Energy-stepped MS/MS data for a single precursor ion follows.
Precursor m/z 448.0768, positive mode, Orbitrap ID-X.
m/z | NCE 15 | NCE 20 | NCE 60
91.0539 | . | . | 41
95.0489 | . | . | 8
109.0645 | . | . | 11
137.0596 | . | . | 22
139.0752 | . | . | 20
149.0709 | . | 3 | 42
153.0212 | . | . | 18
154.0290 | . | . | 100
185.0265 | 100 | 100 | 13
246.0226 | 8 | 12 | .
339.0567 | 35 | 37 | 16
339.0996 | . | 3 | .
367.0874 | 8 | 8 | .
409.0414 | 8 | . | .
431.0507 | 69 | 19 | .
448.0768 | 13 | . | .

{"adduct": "[M+NH4]+", "fragments": "431.0507 C17H20ClN2O5S2+; 339.0567 C15H16ClN2O3S+; 185.0265 C8H9O3S+; 153.0212 C7H6ClN2+; 109.0645 C7H9O+; 91.0539 C7H7+", "formula": "C17H19ClN2O5S2", "smiles": "COc1ccc(S(=O)(=O)Nc2ccc(Cl)c(N3CCCS3(=O)=O)c2)cc1C"}
